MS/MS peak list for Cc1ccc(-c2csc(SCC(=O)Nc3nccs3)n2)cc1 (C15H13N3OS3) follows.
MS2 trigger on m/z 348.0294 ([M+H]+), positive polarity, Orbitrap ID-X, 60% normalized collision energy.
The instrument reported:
102.9669 999
220.0251 539 C11H10NS2+
148.0341 424
101.0166 398 C3H5N2S+
58.9949 324 C2H3S+
218.0096 166 C11H8NS2+
178.9984 132
193.0141 116
161.0421 109
149.0419 106
113.0167 99 C4H5N2S+
176.0529 69 C10H10NS+
144.0807 64
187.0451 58
205.0016 56 C10H7NS2+
44.9793 53 CHS+
117.0698 41
248.0202 40 C12H10NOS2+
206.0095 38 C10H8NS2+
141.0117 31 C5H5N2OS+
